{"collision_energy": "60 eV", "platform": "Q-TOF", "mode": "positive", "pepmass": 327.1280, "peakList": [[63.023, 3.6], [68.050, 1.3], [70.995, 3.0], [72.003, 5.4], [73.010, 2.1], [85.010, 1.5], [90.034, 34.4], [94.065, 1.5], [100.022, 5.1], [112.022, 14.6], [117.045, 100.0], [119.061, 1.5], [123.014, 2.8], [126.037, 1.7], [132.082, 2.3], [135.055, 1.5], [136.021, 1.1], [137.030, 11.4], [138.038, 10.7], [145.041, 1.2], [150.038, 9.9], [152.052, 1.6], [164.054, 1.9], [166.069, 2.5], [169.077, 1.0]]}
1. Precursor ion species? [M+H]+
2. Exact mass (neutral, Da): 326.1201
3. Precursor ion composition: C17H19N4OS+
4. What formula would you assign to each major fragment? 117.045 C7H5N2+; 112.022 C5H6NS+; 90.034 C6H4N+
5. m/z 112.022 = C5H6NS+
6. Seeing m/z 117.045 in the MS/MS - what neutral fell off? C10H14N2OS
7. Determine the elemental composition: C17H18N4OS
8. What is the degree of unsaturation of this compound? 11
9. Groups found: amide; nitrile; pyridine; piperidine; thiazole
10. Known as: 2-methyl-6-[2-(4-methyl-1,3-thiazol-2-yl)piperidine-1-carbonyl]pyridine-3-carbonitrile
11. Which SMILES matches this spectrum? Cc1csc(C2CCCCN2C(=O)c2ccc(C#N)c(C)n2)n1
